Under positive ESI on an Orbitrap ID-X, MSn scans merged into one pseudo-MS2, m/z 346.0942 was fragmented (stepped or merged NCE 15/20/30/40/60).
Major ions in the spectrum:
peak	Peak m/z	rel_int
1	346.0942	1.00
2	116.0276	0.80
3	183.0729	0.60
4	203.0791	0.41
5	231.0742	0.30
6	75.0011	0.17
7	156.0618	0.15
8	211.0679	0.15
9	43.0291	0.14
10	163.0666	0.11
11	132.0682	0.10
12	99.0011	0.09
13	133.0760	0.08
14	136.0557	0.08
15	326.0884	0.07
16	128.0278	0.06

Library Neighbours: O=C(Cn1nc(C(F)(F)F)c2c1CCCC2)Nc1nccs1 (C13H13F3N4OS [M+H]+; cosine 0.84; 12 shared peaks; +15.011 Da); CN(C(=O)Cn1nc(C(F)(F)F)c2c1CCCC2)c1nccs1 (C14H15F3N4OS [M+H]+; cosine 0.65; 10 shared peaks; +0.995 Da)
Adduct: [M+H]+
Neutral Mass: 345.0871
Formula: C13H14F3N5OS
Precursor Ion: C13H15F3N5OS+
Fragments: 231.0742 C10H10F3N2O+, 203.0791 C9H10F3N2+, 183.0729 C9H9F2N2+, 156.0618 C8H8F2N+, 116.0276 C3H6N3S+
Rdbe: 8
Groups: amide, pyrazole, trifluoromethyl
Name: N-(5-methyl-1,3,4-thiadiazol-2-yl)-2-[3-(trifluoromethyl)-4,5,6,7-tetrahydro-1H-indazol-1-yl]acetamide
Smiles: Cc1nnc(NC(=O)Cn2nc(C(F)(F)F)c3c2CCCC3)s1
